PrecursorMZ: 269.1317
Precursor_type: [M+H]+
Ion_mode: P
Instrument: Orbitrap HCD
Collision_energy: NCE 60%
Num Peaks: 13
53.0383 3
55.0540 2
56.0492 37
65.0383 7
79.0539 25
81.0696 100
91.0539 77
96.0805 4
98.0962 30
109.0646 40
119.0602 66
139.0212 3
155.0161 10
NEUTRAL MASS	268.1245
FORMULA	C13H20N2O2S
FRAGMENTS	98.0962 C6H12N+, 91.0539 C7H7+, 81.0696 C6H9+, 79.0539 C6H7+, 56.0492 C3H6N+
SMILES	C1CCC(N)C(NS(=O)(=O)c2ccc(C)cc2)C1
